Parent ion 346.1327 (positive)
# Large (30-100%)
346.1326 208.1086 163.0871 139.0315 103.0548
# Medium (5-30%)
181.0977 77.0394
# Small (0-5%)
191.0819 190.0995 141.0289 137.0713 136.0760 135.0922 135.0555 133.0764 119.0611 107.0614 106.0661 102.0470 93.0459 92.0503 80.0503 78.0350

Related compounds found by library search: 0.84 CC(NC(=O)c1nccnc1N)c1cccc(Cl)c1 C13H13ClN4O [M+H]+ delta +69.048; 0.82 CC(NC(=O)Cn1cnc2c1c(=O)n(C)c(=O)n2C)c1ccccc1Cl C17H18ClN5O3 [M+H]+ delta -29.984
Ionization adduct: [M+H]+
What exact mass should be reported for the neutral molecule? 345.1244
Chemical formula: C18H20ClN3O2
Label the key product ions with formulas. 208.1086 C10H14N3O2+, 163.0871 C9H11N2O+, 139.0315 C8H8Cl+
Double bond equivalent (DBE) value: 10
Which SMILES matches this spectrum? CC(NC(=O)c1cc(N2CCOCC2)ccn1)c1cccc(Cl)c1
Which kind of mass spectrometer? Bruker timsTOF Pro 2
CE: 20/40/60 eV combined
Collision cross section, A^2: 189.2
